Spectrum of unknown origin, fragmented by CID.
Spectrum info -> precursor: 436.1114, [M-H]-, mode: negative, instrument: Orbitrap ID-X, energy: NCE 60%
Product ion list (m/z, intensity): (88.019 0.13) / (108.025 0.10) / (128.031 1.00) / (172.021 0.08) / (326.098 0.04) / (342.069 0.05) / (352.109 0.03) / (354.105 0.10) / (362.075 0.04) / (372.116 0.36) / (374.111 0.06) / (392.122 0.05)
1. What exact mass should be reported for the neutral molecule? 437.1205
2. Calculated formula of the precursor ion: C22H21ClF2NO4-
3. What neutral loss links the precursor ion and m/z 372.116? CHFO2
4. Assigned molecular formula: C22H22ClF2NO4
5. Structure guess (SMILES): CC1(C)CCC(C)(C)c2c1cc(C(=O)Nc1cc(F)c(C(=O)O)c(F)c1)c(O)c2Cl
